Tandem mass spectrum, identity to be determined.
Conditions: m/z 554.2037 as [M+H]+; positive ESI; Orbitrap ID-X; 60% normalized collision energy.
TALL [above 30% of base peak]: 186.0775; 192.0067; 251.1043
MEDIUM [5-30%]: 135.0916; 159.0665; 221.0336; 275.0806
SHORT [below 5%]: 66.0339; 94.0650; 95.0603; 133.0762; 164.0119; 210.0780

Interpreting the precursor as [M+H]+ gives M = 554.2037 - 1.0073, i.e. 553.1964 Da.
235 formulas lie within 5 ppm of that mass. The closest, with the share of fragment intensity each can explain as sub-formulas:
C22H29ClFN9O5 0.0 ppm, 100%
C23H32F4N3O6P -0.1 ppm, 100%
C26H23F4N9O +0.5 ppm, 100%
The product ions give C26H23F4N9O and C22H29ClFN9O5 the same support; formula: C26H23F4N9O (+0.5 ppm, RDBE 18).
Fragment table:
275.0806 C12H11F4N2O+, loss of C14H13N7
192.0067 C7H2F4NO+, loss of C19H22N8
186.0775 C9H8N5+, loss of C17H16F4N4O
159.0665 C8H7N4+, loss of C18H17F4N5O
135.0916 C8H11N2+, loss of C18H13F4N7O
Result: Itacitinib | C26H23F4N9O | N1(C(=O)c2ccnc(C(F)(F)F)c2F)CCC(N2CC(CC#N)(n3cc(-c4ncnc5[nH]ccc45)cn3)C2)CC1
